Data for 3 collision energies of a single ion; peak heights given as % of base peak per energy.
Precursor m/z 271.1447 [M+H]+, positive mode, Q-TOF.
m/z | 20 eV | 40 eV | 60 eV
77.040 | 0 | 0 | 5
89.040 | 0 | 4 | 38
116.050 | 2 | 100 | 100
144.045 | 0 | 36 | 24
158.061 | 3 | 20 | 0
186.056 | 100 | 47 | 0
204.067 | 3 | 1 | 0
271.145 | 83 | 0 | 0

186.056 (C11H8NO2+) is most intense at low collision energy but is overtaken by 116.050 (C8H6N+) at high collision energy.
{"fragments": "186.056 C11H8NO2+, 158.061 C10H8NO+, 144.045 C9H6NO+, 116.050 C8H6N+", "formula": "C16H18N2O2", "smiles": "Cc1oc(-c2ccccc2)nc1C(=O)N1CCCCC1", "name": "1-(5-methyl-2-phenyl-1,3-oxazole-4-carbonyl)piperidine"}
